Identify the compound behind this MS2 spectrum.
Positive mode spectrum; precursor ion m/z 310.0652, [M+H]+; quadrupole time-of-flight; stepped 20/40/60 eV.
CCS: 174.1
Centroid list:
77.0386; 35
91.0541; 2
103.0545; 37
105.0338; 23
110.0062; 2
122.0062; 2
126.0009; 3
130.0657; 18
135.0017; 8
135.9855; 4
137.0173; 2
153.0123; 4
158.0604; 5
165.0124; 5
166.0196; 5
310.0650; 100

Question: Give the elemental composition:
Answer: C16H11N3O2S
Question: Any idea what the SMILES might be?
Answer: O=c1c2sccc2ncn1Cc1cc(-c2ccccc2)on1
